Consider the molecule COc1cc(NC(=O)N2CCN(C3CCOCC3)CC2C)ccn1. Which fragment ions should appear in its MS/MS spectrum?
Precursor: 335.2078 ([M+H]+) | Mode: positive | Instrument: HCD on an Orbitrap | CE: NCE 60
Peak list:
43.018 = 30 C2H3O+;
55.054 = 28 C4H7+;
57.070 = 43 C4H9+;
58.065 = 37 C3H8N+;
67.054 = 86 C5H7+;
70.065 = 36 C4H8N+;
84.080 = 34 C5H10N+;
98.083 = 52 C5H10N2+;
101.107 = 99 C5H13N2+;
113.107 = 126 C6H13N2+;
136.026 = 65 C6H4N2O2+;
137.034 = 191 C6H5N2O2+;
151.050 = 1000 C7H7N2O2+;
185.165 = 96 C10H21N2O+
